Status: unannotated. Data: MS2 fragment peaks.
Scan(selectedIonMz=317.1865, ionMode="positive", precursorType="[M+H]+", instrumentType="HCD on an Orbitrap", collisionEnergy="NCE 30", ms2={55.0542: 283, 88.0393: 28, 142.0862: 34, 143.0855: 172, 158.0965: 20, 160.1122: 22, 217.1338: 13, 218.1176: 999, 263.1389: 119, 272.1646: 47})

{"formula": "C18H24N2O3", "smiles": "NC(=O)C1(c2ccccc2)CCN(C(=O)COCC2CC2)CC1"}
